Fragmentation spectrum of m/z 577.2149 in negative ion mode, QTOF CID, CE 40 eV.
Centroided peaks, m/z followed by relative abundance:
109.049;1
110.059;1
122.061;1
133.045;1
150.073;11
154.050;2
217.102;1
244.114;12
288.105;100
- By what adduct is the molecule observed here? [2M-H]-
- From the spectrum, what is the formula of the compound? C16H16FNO3
- What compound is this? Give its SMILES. O=C(O)C12CC(C(=O)NC3CC3c3cccc(F)c3)(C1)C2
